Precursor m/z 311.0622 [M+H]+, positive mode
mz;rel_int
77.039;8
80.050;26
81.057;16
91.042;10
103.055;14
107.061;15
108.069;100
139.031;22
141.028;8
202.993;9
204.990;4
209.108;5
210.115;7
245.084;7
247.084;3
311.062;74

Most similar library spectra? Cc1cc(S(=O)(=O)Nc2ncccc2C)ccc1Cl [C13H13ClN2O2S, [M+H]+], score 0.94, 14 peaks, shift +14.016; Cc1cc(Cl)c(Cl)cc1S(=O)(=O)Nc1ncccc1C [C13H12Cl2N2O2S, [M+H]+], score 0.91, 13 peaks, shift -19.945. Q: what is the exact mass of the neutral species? 310.0543. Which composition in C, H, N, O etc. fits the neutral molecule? C14H15ClN2O2S. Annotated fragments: 202.993 C8H8ClO2S+; 139.031 C8H8Cl+; 108.069 C6H8N2+; 107.061 C6H7N2+; 103.055 C8H7+; 91.042 C6H5N+; 80.050 C5H6N+; 77.039 C6H5+. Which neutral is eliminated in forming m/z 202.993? C6H8N2. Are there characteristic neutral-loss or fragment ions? 77.039 = phenyl. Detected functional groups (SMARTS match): sulfonamide; benzene ring; pyridine; aryl chloride. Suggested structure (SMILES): O=S(=O)(Nc1ncccc1C)c1cc(C)c(Cl)cc1C. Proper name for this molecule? 4-chloro-2,5-dimethyl-N-(3-methylpyridin-2-yl)benzene-1-sulfonamide. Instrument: Bruker timsTOF Pro 2. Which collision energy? 20/40/60 eV combined. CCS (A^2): 168.4.
